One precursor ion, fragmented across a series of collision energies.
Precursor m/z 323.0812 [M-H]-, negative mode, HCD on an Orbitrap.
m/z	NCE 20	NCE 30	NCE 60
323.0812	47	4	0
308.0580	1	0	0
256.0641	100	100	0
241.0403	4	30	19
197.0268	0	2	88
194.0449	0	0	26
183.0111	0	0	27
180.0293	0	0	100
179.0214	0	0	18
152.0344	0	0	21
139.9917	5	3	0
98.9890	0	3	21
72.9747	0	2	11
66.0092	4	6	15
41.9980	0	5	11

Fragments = 256.0641 C11H14NO4S-, 98.9890 C2HN3S-, 72.9747 C2HOS-, 66.0092 C2N3-, 41.9980 CNO-
Formula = C13H16N4O4S
Smiles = COc1cc(NC(=O)CSc2cn[nH]n2)cc(OC)c1OC
Name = 2-(1H-1,2,3-triazol-5-ylsulfanyl)-N-(3,4,5-trimethoxyphenyl)acetamide
